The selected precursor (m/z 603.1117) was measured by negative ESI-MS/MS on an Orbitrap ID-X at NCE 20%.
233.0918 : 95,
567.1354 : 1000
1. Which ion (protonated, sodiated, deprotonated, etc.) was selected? [M+Cl]-
2. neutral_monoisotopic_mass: 568.1428
3. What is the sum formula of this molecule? C25H28O15
4. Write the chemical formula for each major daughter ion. 567.1354 C25H27O15-
5. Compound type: Benzopyrans
6. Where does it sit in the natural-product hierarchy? Shikimates and Phenylpropanoids / Xanthones / Plant xanthones
7. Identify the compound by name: Polygalaxanthone XI
8. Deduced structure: COc1cc2c(=O)c3c(O)c(C4OC(CO)C(O)C(O)C4OC4OCC(O)(CO)C4O)c(O)cc3oc2cc1O
9. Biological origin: Polygala tenuifolia
